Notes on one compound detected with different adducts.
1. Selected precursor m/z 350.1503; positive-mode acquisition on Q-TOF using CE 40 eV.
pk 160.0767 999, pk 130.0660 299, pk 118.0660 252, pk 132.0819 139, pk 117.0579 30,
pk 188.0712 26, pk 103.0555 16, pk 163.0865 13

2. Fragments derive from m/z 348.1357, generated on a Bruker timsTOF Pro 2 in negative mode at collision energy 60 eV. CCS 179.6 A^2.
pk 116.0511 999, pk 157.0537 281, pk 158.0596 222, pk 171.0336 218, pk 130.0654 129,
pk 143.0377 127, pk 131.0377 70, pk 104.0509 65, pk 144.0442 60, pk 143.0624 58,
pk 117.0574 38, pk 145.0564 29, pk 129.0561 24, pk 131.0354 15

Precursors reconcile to 349.1430 from 350.1503 as [M+H]+; 349.1430 from 348.1357 as [M-H]-.
- Determine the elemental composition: C20H19N3O3
- Key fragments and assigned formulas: from the [M-H]- precursor, 171.0336 C10H5NO2-; 157.0537 C10H7NO-; 143.0377 C9H5NO-; 130.0654 C9H8N-; 116.0511 C8H6N-
- 2D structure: COc1cccc2[nH]cc(CC(=O)N3c4ccccc4CC3C(N)=O)c12
- Title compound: (2S)-1-[2-(4-methoxy-1H-indol-3-yl)acetyl]-2,3-dihydro-1H-indole-2-carboxamide
